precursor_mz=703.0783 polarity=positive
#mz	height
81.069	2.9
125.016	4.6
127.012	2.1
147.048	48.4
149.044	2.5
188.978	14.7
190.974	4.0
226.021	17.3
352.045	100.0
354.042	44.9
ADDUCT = [2M+H]+
FORMULA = C13H18ClNO4S2
GROUPS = sulfone; sulfonamide; benzene ring; aryl chloride
SMILES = Cc1ccc(S(=O)(=O)NCC2CCCS(=O)(=O)C2)c(Cl)c1
INSTRUMENT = Bruker timsTOF Pro 2
COLLISION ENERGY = 20/40/60 eV combined
CCS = 231.1
